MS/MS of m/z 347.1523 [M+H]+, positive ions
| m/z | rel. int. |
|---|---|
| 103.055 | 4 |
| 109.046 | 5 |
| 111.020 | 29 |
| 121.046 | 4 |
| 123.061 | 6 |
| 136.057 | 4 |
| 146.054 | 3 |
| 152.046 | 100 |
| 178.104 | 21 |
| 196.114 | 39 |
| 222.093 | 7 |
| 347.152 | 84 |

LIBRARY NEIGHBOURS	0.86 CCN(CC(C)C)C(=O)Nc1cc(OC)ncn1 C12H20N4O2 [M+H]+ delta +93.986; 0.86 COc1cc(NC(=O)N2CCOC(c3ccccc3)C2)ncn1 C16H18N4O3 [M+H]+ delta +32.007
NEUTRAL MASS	346.1441
FORMULA	C17H19FN4O3
FRAGMENTS	222.093 C12H13FNO2+, 196.114 C11H15FNO+, 178.104 C11H13FN+
SMILES	COc1cc(NC(=O)N2CC(C)OC(c3ccc(F)cc3)C2)ncn1
INSTRUMENT	Bruker timsTOF Pro 2
COLLISION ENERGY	stepped 20/40/60 eV
CCS	185.7
